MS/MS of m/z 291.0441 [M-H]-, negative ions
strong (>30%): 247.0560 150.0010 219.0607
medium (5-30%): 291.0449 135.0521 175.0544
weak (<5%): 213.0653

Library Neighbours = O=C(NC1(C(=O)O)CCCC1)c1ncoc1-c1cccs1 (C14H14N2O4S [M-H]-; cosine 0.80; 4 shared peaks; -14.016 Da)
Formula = C13H12N2O4S
Precursor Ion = C13H11N2O4S-
Smiles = O=C(O)C1CCCN1C(=O)c1ncoc1-c1cccs1
Name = (2R)-1-[5-(thiophen-2-yl)-1,3-oxazole-4-carbonyl]pyrrolidine-2-carboxylic acid
Instrument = Bruker timsTOF Pro 2
Collision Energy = 20 eV
Ccs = 165.8
